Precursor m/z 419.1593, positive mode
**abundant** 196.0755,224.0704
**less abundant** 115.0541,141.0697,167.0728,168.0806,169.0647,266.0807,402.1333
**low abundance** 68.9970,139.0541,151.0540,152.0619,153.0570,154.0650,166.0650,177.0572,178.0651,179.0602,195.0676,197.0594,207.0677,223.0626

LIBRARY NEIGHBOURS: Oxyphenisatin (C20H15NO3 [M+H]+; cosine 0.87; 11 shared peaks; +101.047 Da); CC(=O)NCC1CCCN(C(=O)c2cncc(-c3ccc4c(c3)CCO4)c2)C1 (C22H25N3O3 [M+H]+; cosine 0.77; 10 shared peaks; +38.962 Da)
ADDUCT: [M+NH4]+
CANDIDATE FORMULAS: C14H25FNO9P (+0.9 ppm), C11H24ClN7O5S (+1.6 ppm), C17H16FN7O4 (+1.7 ppm), C12H26Cl2N7O2P (-2.0 ppm), C24H19NO5 (-2.1 ppm); 71 CHNOPSFCl formulas within 5 ppm
FORMULA: C24H19NO5
FRAGMENTS: 402.1333 C24H20NO5+; 266.0807 C16H12NO3+; 224.0704 C14H10NO2+; 223.0626 C14H9NO2+; 196.0755 C13H10NO+; 177.0572 C13H7N+
NAME: Oxyphenisatin acetate
SMILES: CC(=O)Oc1ccc(C2(c3ccc(OC(C)=O)cc3)C(=O)Nc3ccccc32)cc1
INSTRUMENT: Orbitrap ID-X, MSn scans merged into one pseudo-MS2
COLLISION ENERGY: merged NCE 15/20/40/60
